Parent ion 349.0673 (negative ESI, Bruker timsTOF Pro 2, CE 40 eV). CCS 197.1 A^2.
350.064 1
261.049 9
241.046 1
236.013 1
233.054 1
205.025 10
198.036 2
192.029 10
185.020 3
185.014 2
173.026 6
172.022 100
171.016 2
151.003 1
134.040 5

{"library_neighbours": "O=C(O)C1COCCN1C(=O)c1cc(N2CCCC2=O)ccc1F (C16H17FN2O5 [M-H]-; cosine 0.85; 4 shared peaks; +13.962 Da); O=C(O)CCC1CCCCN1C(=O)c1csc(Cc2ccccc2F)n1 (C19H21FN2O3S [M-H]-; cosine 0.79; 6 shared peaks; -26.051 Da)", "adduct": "[M-H]-", "candidate_formulas": "C13H16F2N2O5S (-0.6 ppm), C9H12F6N6S (-0.7 ppm), C16H15FN2O4S (+2.6 ppm), C15H18Cl2F2N2O (-5.3 ppm), C19H14N2O3S (+5.9 ppm); 130 CHNOPSFCl formulas within 10 ppm", "formula": "C16H15FN2O4S", "fragments": "192.029 C10H7FNS-; 172.022 C10H6NS-", "smiles": "O=C(O)C1CN(C(=O)c2csc(Cc3ccccc3F)n2)CCO1", "name": "4-{2-[(2-fluorophenyl)methyl]-1,3-thiazole-4-carbonyl}morpholine-2-carboxylic acid"}
